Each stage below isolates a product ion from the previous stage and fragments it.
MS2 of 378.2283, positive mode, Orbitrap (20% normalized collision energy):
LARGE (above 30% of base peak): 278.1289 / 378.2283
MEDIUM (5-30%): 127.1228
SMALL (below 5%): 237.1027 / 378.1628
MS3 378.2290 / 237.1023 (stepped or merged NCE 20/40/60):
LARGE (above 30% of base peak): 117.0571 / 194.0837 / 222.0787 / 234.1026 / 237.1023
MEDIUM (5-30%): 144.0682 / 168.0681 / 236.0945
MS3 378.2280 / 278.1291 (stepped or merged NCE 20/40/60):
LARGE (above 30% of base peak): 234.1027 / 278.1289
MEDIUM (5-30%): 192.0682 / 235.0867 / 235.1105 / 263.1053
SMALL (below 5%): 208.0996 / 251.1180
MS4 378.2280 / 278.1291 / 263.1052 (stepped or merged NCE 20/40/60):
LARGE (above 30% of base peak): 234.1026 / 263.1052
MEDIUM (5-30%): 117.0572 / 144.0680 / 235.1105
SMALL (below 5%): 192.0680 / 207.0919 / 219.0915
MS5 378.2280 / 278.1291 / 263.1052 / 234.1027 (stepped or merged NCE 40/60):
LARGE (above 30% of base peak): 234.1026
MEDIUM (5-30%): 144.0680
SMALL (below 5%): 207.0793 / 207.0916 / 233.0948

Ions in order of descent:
C22H28N5O+, minus C7H15N3 gives C15H13N2O+
C22H28N5O+, minus C5H12N2 gives C17H16N3O+, minus CH3 gives C16H13N3O+, minus CHO gives C15H12N3+
{"adduct": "[M+H]+", "formula": "C22H27N5O", "smiles": "COc1ccc(-c2nc(NCCN3CCN(C)CC3)c3ccccc3n2)cc1", "name": "2-(4-methoxyphenyl)-N-[2-(4-methylpiperazin-1-yl)ethyl]quinazolin-4-amine"}
